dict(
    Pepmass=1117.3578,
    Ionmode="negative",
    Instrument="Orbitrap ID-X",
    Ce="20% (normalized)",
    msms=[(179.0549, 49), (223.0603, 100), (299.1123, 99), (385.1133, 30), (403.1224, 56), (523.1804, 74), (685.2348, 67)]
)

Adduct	[M+HCOO]-
Formula	C48H64O27
Np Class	Terpenoids > Monoterpenoids
Groups	ester, alcohol, methoxy, glycoside, benzene ring
Smiles	CC=C1C(OC2OC(CO)C(O)C(O)C2O)OC=C(C(=O)OC)C1CC(=O)OCC1OC(OCCc2ccc(OC(=O)CC3C(C(=O)OC)=COC(OC4OC(CO)C(O)C(O)C4O)C3=CC)cc2)C(O)C(O)C1O
Name	GI-3
Main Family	Oleaceae
